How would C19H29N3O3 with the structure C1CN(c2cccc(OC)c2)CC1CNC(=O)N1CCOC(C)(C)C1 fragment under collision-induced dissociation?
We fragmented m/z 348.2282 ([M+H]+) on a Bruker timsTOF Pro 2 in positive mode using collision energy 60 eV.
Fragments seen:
# large (over 30%)
136.076 [C8H10NO+], 188.108 [C12H14NO+], 190.119, 175.099 [C11H13NO+]
# medium (5 to 30%)
70.029 [C3H4NO+], 134.061 [C8H8NO+], 162.092 [C10H12NO+], 233.129 [C13H17N2O2+], 173.084 [C11H11NO+], 145.089 [C10H11N+], 107.050 [C7H7O+], 174.091 [C11H12NO+], 108.057, 148.076 [C9H10NO+], 73.065 [C4H9O+], 160.076 [C10H10NO+]
CCS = 185.9
